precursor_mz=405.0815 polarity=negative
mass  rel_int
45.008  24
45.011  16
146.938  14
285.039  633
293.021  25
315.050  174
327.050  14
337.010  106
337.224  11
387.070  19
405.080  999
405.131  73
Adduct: [M-H]-
Formula: C19H18O10
Fragments: 315.050 C16H11O7-, 285.039 C15H9O6-
Groups: phenol, alcohol, benzene ring
Smiles: O=c1c2cc(O)ccc2oc2c(C3OC(CO)C(O)C(O)C3O)c(O)cc(O)c12
Name: Lancerin
Reported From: Polygala tenuifolia, Polygala caudata, Tripterospermum lanceolatum, Polygala sibirica
Instrument: Orbitrap ID-X
Collision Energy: NCE 20
